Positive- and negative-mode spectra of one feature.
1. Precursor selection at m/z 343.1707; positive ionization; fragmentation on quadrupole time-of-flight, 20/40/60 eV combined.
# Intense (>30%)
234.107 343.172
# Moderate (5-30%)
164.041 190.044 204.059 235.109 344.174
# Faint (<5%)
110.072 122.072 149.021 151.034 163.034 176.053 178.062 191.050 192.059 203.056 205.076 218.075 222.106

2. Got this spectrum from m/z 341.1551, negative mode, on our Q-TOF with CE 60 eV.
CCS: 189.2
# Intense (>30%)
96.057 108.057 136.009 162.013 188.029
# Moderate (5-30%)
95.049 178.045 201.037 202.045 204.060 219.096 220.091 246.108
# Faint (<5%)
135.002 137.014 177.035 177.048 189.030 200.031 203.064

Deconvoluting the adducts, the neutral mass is 342.1634 from 343.1707 as [M+H]+, 342.1624 from 341.1551 as [M-H]-.
What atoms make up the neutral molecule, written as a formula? C17H22N6S
Main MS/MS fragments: from the [M+H]+ precursor, 234.107 C12H16N3S+, 204.059 C10H10N3S+, 190.044 C9H8N3S+, 164.041 C8H8N2S+, 110.072 C5H8N3+
Output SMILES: n1c(C)nc(N2CC(c3n[nH]c(C)n3)C2)c2c(CC(C)C)csc12
